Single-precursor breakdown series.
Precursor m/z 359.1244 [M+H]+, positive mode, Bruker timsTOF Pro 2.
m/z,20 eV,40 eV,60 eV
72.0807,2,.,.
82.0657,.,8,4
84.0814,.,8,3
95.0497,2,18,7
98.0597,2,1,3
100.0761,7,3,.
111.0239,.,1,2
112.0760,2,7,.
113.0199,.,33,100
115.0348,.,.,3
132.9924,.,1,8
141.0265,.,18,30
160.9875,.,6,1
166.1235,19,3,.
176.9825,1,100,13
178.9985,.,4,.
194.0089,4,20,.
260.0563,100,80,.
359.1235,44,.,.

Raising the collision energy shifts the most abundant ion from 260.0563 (C11H12F2NO2S+) to 113.0199 (C6H3F2+).
Identify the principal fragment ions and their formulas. 260.0563 C11H12F2NO2S+; 194.0089 C6H6F2NO2S+; 176.9825 C6H3F2O2S+; 113.0199 C6H3F2+. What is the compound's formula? C16H20F2N2O3S. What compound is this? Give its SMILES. O=C(NCC1CC1)C1(NS(=O)(=O)c2cccc(F)c2F)CCCC1.
